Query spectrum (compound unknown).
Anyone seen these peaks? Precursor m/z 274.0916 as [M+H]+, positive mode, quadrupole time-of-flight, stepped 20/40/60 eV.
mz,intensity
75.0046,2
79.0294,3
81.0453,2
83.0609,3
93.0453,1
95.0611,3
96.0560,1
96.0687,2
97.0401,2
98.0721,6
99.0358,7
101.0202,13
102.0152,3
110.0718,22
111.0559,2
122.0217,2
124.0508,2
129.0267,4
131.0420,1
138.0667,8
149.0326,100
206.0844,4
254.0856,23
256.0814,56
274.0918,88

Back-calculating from [M+H]+, 274.0916 - 1.0073 yields a neutral mass of 273.0843 Da.
10 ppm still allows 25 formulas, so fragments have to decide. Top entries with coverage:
C7H11F4N5O2 -2.1 ppm, 93%
C10H10F3N5O +2.1 ppm, 100%
C12H16FNO3S +3.0 ppm, 85%
C8H15F3N3O2P -3.9 ppm, 94%
C9H14F3NO5 +7.0 ppm, 83%
Final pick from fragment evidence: C10H10F3N5O, at +2.1 ppm, RDBE 7.
MS2 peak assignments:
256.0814 C10H9F3N5+, loss of water (H2O)
254.0856 C10H10F2N5O+, loss of hydrogen fluoride (FH)
149.0326 C5H4F3N2+, loss of C5H7N3O
138.0667 C6H8N3O+, loss of C4H3F3N2
110.0718 C5H8N3+, loss of C5H3F3N2O
99.0358 C4H4FN2+, loss of C6H7F2N3O
98.0721 C4H8N3+, loss of C6H3F3N2O
Suggested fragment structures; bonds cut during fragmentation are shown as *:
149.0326 *Cn1ccc(C(F)(F)F)n1
138.0667 *CC(=O)Nc1cnn(C)c1
98.0721 *Nc1cnn(C)c1
Note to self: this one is Cn1cc(NC(=O)Cn2ccc(C(F)(F)F)n2)cn1, C10H10F3N5O.
